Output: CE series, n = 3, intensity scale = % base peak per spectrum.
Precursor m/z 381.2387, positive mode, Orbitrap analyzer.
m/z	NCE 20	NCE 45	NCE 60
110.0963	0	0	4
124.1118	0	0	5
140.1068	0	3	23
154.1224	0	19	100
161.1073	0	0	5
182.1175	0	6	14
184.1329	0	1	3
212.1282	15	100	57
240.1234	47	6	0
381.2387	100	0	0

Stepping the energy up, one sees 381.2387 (C20H33N2O5+) lose its lead to 154.1224 (C9H16NO+).
What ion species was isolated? [M+H]+. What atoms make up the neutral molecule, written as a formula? C20H32N2O5. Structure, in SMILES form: CC1(C)CN(C(=O)COCC(=O)N2CC(C)(C)C3COCC32)C2COCC21.
